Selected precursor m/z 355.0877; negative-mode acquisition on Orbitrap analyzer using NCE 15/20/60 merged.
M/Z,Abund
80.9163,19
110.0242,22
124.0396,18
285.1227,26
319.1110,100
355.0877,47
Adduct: [M+Cl]-
Formula: C16H20N2O3S
Neutral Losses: ClH (hydrogen chloride) to 319.1110
Groups: amide; imide; thioether; benzene ring
Smiles: Cc1cc(C)c(NC(=O)CN2C(=O)CSC(C)C2=O)c(C)c1
